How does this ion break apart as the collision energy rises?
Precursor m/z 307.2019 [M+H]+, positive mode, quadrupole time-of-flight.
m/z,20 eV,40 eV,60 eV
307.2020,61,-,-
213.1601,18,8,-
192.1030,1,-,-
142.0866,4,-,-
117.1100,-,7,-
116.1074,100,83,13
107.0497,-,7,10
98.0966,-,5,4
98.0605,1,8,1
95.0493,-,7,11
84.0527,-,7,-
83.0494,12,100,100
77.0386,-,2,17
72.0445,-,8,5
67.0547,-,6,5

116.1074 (C6H14NO+) dominates at low energy and 83.0494 (C5H7O+) at high energy.
1. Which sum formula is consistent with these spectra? C17H26N2O3
2. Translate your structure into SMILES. CC(NC(=O)N(C)CC1CCOC1)C(C)Oc1ccccc1
